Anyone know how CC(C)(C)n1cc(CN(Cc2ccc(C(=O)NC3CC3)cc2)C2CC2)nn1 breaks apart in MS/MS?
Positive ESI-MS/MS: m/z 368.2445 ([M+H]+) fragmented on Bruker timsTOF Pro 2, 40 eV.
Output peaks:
TALL (30-100%): 129.070 [C10H9+] 146.097 [C10H12N+] 174.092 [C11H12NO+] | MEDIUM (5-30%): 91.054 [C7H7+] 105.034 [C7H5O+] 118.042 [C6H4N3+] 131.073 [C9H9N+]
CCS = 194.9
